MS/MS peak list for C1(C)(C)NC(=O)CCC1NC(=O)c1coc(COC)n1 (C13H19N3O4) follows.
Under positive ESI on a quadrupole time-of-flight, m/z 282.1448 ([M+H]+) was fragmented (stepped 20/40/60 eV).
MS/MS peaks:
mz=126.0920 int=100 = C7H12NO+ / mz=140.0348 int=62 = C6H6NO3+ / mz=264.1351 int=56 = C13H18N3O3+ / mz=265.1193 int=24 = C13H17N2O4+ / mz=125.0353 int=22 = C5H5N2O2+ / mz=84.0819 int=20 = C5H10N+ / mz=157.0615 int=17 = C6H9N2O3+ / mz=282.1453 int=15 = C13H20N3O4+ / mz=237.1241 int=13 = C12H17N2O3+ / mz=109.0654 int=10 = C7H9O+ /
mz=98.0972 int=8 = C6H12N+ / mz=83.0863 int=8 = C6H11+ / mz=81.0708 int=5 = C6H9+ / mz=233.0919 int=3 = C12H13N2O3+ / mz=79.0551 int=3 = C6H7+ / mz=72.0818 int=3 = C4H10N+
